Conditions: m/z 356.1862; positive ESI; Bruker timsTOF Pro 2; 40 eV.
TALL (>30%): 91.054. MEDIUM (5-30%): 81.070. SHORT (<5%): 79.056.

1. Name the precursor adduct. [M+H]+
2. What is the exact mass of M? 355.1784
3. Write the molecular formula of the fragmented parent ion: C21H26NO4+
4. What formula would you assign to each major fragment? 91.054 C7H7+; 81.070 C6H9+
5. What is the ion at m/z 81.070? C6H9+
6. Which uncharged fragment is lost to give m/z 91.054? C14H19NO4
7. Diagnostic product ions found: 91.054 = benzyl/tropylium
8. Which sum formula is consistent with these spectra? C21H25NO4
9. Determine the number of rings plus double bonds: 10
10. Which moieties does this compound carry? amide, alcohol, benzene ring
11. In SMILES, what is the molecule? O=C(COc1ccc(OCc2ccccc2)cc1)NC1CCC(O)CC1
